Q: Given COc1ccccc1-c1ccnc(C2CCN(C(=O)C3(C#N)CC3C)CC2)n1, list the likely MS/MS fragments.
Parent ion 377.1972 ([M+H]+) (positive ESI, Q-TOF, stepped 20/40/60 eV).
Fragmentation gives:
# large (over 30%)
377.199
# medium (5 to 30%)
210.098; 213.102; 223.087; 237.103; 238.110; 253.134; 268.145
CCS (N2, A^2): 189.1
